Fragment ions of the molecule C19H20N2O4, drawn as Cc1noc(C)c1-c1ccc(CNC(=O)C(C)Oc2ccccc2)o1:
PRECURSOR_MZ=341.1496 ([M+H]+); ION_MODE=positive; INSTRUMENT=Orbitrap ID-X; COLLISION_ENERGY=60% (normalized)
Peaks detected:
43.018 75 C2H3O+
53.038 66 C4H5+
77.038 125 C6H5+
79.054 73 C6H7+
91.054 241 C7H7+
93.069 600 C7H9+
95.049 701 C6H7O+
103.054 167 C8H7+
105.044 266
106.065 89 C7H8N+
121.064 651 C8H9O+
133.052 241 C8H7NO+
134.060 984 C8H8NO+
148.075 74 C9H10NO+
158.060 154 C10H8NO+
176.070 999 C10H10NO2+
